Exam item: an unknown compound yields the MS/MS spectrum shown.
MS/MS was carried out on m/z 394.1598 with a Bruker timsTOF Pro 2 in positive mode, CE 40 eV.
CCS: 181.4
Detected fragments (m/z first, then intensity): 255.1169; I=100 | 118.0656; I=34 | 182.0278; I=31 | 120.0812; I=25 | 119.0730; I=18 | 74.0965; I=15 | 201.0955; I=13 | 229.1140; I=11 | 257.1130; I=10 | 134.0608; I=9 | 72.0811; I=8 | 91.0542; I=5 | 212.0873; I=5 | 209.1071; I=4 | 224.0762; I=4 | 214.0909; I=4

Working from [M+H]+: M = 394.1598 - 1.0073 = 393.1525 Da.
Accurate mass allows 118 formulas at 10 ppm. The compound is C19H24FN3O3S (+0.7 ppm, 9 rings plus double bonds).
Fragment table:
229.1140 C14H14FN2+, loss of C5H11NO3S
120.0812 C8H10N+, loss of C11H15FN2O3S
119.0730 C8H9N+, loss of C11H16FN2O3S
118.0656 C8H8N+, loss of C11H17FN2O3S
74.0965 C4H12N+, loss of C15H13FN2O3S
Fragment-to-structure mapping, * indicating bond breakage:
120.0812 *CNc1ccc(C)c(*)c1
119.0730 *CNc1ccc(C)c(*)c1
118.0656 *CNc1ccc(C)c(*)c1
74.0965 *N(CC)CC
All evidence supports C19H24FN3O3S with the connectivity CCN(CC)S(=O)(=O)c1cc(NCC(=O)Nc2ccccc2F)ccc1C.
